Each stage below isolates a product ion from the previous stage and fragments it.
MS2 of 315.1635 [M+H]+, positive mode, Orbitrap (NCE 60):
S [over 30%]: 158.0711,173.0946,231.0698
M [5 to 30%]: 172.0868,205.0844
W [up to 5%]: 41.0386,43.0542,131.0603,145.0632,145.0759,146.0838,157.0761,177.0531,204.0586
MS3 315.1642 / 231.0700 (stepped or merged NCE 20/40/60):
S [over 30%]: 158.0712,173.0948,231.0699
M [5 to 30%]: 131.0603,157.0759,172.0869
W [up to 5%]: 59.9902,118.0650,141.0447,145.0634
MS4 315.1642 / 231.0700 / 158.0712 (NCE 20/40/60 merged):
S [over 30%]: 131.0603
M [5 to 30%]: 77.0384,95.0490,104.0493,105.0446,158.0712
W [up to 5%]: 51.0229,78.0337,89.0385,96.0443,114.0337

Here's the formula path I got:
C17H23N4S+, minus C6H12 gives C11H11N4S+
FORMULA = C17H22N4S
SMILES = CCCCCCSc1nnc2c(n1)[nH]c1ccc(CC)cc12
